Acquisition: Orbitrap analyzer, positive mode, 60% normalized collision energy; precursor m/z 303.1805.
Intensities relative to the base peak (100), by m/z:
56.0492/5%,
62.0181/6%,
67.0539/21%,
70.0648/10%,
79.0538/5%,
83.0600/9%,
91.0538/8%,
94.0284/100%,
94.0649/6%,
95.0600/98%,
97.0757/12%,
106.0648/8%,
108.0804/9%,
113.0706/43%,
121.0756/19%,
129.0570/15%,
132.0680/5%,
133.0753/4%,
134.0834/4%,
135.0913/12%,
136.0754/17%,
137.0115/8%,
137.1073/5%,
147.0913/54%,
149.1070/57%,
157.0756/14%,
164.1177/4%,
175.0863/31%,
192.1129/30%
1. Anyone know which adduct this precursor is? [M+H]+
2. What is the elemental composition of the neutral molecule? C16H22N4O2
3. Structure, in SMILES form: Cc1cc(C2CCCN(C(=O)NCCc3ccco3)C2)n[nH]1
